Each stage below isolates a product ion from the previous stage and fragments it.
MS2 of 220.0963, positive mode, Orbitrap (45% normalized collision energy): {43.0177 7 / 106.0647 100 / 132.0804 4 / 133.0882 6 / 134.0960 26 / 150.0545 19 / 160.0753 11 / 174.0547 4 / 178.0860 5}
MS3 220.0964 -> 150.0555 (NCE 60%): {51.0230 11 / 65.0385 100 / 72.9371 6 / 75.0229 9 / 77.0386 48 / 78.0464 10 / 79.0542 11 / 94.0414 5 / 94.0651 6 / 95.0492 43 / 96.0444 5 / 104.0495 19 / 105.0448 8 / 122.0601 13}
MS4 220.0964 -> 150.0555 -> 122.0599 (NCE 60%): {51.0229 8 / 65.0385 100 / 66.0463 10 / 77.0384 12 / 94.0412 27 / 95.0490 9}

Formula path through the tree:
C12H14NO3+ -(C4H6O)-> C8H8NO2+ -(CO)-> C7H8NO+
Question: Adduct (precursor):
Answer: [M+H]+
Question: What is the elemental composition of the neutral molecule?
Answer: C12H13NO3
Question: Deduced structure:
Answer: CC(=O)N1CCCc2cc(C(=O)O)ccc21
